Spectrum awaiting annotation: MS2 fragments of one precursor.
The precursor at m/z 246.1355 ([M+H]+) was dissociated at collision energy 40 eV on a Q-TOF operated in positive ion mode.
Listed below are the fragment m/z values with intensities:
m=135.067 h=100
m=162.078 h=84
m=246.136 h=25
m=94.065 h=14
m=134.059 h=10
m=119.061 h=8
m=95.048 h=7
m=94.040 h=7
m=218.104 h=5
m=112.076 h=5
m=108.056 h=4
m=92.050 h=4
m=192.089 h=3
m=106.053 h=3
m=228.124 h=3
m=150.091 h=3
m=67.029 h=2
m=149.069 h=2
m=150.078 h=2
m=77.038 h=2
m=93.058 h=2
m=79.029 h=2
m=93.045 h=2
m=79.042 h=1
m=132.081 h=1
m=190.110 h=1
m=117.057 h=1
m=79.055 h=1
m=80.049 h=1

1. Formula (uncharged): C12H15N5O
2. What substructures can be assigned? alcohol, aniline nitrogen, pyrrolidine
3. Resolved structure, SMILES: Cc1nc2ccc(N3CC(O)C4(CC4)C3)nn2n1
